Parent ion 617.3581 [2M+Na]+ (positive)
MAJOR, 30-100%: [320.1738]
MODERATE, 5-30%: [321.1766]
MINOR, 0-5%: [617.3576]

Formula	C18H23N3O
Fragments	320.1738 C18H23N3NaO+
Instrument	Bruker timsTOF Pro 2
Collision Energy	20/40/60 eV combined
Ccs	232.2
